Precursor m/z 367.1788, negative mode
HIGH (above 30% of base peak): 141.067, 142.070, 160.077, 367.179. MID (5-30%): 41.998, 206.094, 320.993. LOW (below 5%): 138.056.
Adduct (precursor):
[M-H]-
Candidate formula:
C20H24N4O3
What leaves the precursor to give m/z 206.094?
C10H11NO
Which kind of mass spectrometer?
Orbitrap ID-X
Which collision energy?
NCE 20%
